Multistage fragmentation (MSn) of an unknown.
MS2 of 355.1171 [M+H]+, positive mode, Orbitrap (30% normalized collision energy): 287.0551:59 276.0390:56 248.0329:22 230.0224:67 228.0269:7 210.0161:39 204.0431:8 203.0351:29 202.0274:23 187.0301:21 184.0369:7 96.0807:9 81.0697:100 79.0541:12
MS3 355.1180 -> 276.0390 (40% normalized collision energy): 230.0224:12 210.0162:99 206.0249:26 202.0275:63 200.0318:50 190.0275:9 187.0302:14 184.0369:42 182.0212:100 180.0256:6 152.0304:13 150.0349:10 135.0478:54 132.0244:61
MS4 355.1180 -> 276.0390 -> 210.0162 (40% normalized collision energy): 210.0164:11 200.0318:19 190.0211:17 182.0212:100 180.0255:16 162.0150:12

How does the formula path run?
C16H15F4N4O+ -(C3H10FN)-> C13H5F3N3O+
Question: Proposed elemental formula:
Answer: C16H14F4N4O
Question: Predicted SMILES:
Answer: c1(-n2nnc(C(=O)N3CC=C(C)CC3)c2C(F)(F)F)ccc(F)cc1
